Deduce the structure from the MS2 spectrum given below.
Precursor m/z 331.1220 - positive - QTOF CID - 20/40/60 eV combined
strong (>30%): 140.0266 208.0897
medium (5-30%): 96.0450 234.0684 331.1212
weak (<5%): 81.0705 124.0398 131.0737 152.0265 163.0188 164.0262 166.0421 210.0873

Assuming [M+H]+, what neutral mass results? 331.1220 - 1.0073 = 330.1147 Da.
65 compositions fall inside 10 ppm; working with C18H19ClN2O2 (+3.7 ppm; RDBE 10).
Explaining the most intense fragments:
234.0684 C13H13ClNO+, loss of C5H7NO
208.0897 C12H15ClN+, loss of C6H5NO2
140.0266 C7H7ClN+, loss of C11H13NO2
124.0398 C6H6NO2+, loss of C12H14ClN
96.0450 C5H6NO+, loss of C13H14ClNO
Rough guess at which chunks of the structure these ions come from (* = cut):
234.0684 *C(=O)N1CC2(CCCC2)c2cccc(Cl)c21
208.0897 *N1CC2(CCCC2)c2cccc(Cl)c21
124.0398 *C(=O)Cc1cc(C)on1
96.0450 *Cc1cc(C)on1
The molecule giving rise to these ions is Cc1cc(CC(=O)N2CC3(CCCC3)c3cccc(Cl)c32)no1 (C18H19ClN2O2).
